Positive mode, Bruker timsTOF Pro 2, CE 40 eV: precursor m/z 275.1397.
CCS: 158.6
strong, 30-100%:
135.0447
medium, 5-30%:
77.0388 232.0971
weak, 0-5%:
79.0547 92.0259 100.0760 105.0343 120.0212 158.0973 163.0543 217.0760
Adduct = [M+H-CH3OH]+
Diagnostic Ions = 135.0447 = methylenedioxybenzyl or methoxybenzoyl, 77.0388 = phenyl
Formula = C16H22N2O4
Rdbe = 7
Smiles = CNC(=O)C1(COC)CCCN1C(=O)c1ccccc1OC
